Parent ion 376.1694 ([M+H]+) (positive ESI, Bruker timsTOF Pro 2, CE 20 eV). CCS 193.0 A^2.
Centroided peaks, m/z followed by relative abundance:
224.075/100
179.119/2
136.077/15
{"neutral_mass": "375.1617", "formula": "C19H25N3O3S", "fragments": "224.075 C11H14NO2S+; 136.077 C8H10NO+", "smiles": "CC(NC(=O)c1cccn1C(C)C)c1ccc(N2CCCS2(=O)=O)cc1"}
